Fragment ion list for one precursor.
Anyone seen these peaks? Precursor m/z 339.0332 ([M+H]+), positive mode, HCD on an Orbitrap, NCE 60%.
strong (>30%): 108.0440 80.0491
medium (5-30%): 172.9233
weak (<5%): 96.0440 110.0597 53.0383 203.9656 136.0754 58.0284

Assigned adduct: [M+H]+. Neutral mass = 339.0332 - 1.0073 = 338.0259 Da.
The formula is C14H15BrN2O3 (-2.0 ppm, RDBE 8).
Main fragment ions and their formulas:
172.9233 C5H2BrO2+, loss of C9H14N2O
110.0597 C6H8NO+, loss of C8H8BrNO2
108.0440 C6H6NO+, loss of C8H10BrNO2
96.0440 C5H6NO+, loss of C9H10BrNO2
80.0491 C5H6N+, loss of C9H10BrNO3
Assign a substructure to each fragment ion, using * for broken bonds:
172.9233 *C(=O)c1ccc(Br)o1
96.0440 *Oc1ncccc1*
80.0491 *c1cccnc1*
So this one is 5-BROMO-N-[(2-ETHOXYPYRIDIN-3-YL)METHYL]-N-METHYLFURAN-2-CARBOXAMIDE, C14H15BrN2O3, with SMILES CCOc1ncccc1CN(C)C(=O)c1ccc(Br)o1.
